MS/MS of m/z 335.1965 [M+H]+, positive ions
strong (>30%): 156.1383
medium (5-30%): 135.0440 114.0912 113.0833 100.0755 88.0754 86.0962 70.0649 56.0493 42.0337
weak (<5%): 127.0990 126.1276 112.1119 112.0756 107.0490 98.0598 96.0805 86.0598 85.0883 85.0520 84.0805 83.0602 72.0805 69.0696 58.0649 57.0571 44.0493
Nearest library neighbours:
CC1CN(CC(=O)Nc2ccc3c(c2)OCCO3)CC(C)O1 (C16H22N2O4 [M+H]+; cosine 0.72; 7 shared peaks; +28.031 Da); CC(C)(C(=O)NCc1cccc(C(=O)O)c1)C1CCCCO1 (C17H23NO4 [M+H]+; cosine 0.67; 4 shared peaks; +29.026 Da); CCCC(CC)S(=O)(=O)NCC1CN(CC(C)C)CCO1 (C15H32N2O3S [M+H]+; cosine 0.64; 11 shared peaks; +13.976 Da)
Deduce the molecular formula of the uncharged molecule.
C18H26N2O4
Product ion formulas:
156.1383 C9H18NO+, 113.0833 C6H11NO+, 70.0649 C4H8N+
What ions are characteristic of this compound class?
100.0755 = methylene-morpholinium
Moieties:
carboxylic acid, amide, tertiary amine, benzene ring, morpholine
Annotated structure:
OC(=O)c1ccc(CNC(=O)C(C)N2CCOC(C(C)C)C2)cc1
Instrument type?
Orbitrap ID-X
CE:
NCE 60%
